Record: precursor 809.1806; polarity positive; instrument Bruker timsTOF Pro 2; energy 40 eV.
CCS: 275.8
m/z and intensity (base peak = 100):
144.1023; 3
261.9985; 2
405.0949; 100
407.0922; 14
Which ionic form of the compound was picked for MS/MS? [2M+H]+
What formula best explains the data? C19H20N2O4S2
RDB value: 11
Q: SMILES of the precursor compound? COC(=O)C1CCN(C(=O)COc2cc3sc(C)nc3c3sccc23)CC1
